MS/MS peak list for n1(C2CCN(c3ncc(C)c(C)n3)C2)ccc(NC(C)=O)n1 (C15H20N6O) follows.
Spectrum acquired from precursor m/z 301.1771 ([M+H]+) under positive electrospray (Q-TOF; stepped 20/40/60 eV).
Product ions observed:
>30%:
176.119 [C10H14N3+], 301.177 [C15H21N6O+]
5-30%:
80.049, 107.060 [C6H7N2+], 136.088 [C7H10N3+], 147.091 [C9H11N2+], 160.088 [C9H10N3+], 161.095, 174.103 [C10H12N3+]
<5%:
78.033 [C5H4N+], 109.076 [C6H9N2+], 119.062 [C7H7N2+], 124.087 [C6H10N3+], 148.087 [C8H10N3+], 159.092 [C10H11N2+], 259.167 [C13H19N6+], 283.166 [C15H19N6+]
